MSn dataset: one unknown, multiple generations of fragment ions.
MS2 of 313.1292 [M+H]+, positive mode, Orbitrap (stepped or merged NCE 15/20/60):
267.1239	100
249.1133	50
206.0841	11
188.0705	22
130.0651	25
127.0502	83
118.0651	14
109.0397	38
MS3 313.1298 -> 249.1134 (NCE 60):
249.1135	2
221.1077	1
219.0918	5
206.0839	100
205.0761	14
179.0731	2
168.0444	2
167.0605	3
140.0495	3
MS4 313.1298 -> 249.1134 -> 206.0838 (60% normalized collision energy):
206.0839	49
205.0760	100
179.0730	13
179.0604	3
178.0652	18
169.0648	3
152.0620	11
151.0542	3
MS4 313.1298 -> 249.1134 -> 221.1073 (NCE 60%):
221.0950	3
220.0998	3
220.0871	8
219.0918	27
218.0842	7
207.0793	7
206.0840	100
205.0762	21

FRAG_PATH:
C16H17N4O3+ -(CH4O3)-> C15H13N4+ -(CH3N2)-> C14H10N2+
C16H17N4O3+ -(CH4O3)-> C15H13N4+ -(N2)-> C15H13N2+
Q: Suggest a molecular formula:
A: C16H16N4O3
Q: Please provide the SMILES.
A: Cc1cc(C(=O)NC(Cc2c[nH]c3ccccc23)C(=O)O)n[nH]1
